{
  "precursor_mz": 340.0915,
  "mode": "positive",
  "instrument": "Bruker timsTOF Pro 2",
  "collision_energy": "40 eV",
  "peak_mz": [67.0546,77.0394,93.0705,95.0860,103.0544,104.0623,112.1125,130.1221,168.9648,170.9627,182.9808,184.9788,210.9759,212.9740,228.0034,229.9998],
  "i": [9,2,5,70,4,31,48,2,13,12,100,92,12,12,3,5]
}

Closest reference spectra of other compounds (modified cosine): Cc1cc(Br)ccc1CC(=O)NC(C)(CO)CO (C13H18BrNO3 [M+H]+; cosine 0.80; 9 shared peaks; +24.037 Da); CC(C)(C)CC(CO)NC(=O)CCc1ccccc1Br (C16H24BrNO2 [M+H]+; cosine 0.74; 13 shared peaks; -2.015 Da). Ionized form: [M+H]+. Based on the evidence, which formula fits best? C16H22BrNO2. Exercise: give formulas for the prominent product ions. 210.9759 C9H8BrO+; 182.9808 C8H8Br+; 168.9648 C7H6Br+; 112.1125 C7H14N+; 104.0623 C8H8+; 95.0860 C7H11+; 93.0705 C7H9+; 67.0546 C5H7+. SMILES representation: O=C(CCc1ccccc1Br)NCC1CCCC(O)C1.
